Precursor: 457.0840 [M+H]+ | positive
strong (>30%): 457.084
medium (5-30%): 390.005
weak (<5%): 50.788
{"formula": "C19H20BrF3N4O", "precursor_ion": "C19H21BrF3N4O+", "groups": "amide, benzene ring, piperidine, pyrazole, trifluoromethyl, aryl bromide", "smiles": "O=C(c1cc2n(n1)C(C(F)(F)F)CC(c1ccc(Br)cc1)N2)N1CCCCC1", "instrument": "Orbitrap ID-X", "collision_energy": "NCE 20%"}
